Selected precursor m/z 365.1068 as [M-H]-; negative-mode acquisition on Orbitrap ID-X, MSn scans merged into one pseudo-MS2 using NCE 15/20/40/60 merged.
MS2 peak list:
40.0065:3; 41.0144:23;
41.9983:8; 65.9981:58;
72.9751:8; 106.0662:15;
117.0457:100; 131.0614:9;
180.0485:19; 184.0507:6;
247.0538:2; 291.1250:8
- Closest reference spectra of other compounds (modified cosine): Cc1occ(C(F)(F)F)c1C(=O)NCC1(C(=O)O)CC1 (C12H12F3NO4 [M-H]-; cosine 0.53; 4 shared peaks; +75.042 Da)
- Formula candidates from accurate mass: C12H21F3O9 (+0.8 ppm), C20H19N2O3P (+2.0 ppm), C19H18N4O2S (-2.7 ppm), C19H15F5N2 (-4.0 ppm), C15H21ClF2N2O4 (-4.7 ppm); 60 CHNOPSFCl formulas within 5 ppm
- Which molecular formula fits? C19H18N4O2S
- Molecular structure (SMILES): Cc1ccc(NC(=O)CSc2nc(=O)cc(N)n2-c2ccccc2)cc1
